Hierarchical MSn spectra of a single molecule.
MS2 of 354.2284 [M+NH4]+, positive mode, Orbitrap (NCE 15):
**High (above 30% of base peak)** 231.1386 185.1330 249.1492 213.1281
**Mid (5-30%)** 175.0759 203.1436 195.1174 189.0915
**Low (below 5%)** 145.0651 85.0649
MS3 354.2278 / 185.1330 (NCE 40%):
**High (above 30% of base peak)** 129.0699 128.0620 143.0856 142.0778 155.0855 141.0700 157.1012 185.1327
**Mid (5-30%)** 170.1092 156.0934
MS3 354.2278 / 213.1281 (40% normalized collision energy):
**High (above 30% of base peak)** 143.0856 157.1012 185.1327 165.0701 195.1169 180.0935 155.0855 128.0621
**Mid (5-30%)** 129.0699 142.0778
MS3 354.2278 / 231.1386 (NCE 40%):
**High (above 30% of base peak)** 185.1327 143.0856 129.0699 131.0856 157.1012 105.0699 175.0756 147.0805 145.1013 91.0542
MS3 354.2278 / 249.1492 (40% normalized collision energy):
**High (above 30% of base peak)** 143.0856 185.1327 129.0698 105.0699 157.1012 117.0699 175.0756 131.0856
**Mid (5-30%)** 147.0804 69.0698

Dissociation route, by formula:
C19H32NO5+, minus C5H15NO5 gives C14H17+
C19H32NO5+, minus C4H15NO4 gives C15H17O+
C19H32NO5+, minus C4H13NO3 gives C15H19O2+
C19H32NO5+, minus C4H11NO2 gives C15H21O3+
{"formula": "C19H28O5", "class": "Terpene lactones", "smiles": "C=C1C(=O)OC2CC(C)=C(C(C)CCCO)C(OC(=O)C(C)C)C12", "name": "6-O-Isobutyrylbritannilactone"}
